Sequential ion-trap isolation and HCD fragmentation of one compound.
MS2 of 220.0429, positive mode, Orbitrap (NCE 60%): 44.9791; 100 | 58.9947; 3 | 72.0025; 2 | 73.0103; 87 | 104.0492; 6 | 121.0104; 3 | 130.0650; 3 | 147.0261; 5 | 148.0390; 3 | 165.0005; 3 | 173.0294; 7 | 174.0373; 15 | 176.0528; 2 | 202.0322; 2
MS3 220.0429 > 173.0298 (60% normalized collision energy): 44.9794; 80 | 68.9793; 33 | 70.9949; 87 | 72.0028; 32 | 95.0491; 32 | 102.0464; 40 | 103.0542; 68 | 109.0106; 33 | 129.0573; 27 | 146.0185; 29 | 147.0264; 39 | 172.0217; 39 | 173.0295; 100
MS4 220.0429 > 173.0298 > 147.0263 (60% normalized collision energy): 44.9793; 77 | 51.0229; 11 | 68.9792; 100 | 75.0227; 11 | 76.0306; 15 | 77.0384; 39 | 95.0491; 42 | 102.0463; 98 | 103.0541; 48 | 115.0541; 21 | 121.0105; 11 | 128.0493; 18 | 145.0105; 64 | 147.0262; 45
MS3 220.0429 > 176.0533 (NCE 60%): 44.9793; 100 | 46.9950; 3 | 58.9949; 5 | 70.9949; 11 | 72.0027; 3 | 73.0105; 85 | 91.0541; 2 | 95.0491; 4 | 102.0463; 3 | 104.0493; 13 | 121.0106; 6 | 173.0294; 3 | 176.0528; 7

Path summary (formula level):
C11H10NO2S+ -(CH3O2)-> C10H7NS+ -(CN)-> C9H7S+
C11H10NO2S+ -(CO2)-> C10H10NS+
1. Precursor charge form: [M+H]+
2. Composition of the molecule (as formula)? C11H9NO2S
3. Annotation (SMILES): Cc1cnc(-c2cccc(C(=O)O)c2)s1
